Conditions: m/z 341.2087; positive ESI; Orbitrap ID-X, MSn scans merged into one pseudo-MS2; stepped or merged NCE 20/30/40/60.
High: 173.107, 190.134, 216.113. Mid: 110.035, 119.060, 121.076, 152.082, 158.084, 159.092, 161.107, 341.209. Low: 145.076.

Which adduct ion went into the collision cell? [M+H]+
Candidate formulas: C20H27F3O (+0.1 ppm), C18H24N6O (+0.8 ppm), C16H29N4O2P (-4.1 ppm); 18 CHNOPSFCl formulas within 5 ppm
What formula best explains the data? C18H24N6O
Anyone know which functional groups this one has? urea; pyridine; pyrrolidine; pyrazole
Which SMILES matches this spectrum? CC(C)n1cc(NC(=O)N2Cc3ncccc3N3CCCC3C2)cn1
